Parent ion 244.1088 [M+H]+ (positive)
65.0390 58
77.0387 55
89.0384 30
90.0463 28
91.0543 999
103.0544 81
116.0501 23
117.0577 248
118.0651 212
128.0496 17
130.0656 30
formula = C13H13N3O2
precursor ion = C13H14N3O2+
fragments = 77.0387 C6H5+
smiles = CNC(=O)Cn1cncc(-c2ccccc2)c1=O
name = N-methyl-2-(6-oxo-5-phenyl-1,6-dihydropyrimidin-1-yl)acetamide
instrument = Bruker timsTOF Pro 2
collision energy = 60 eV
ccs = 157.1
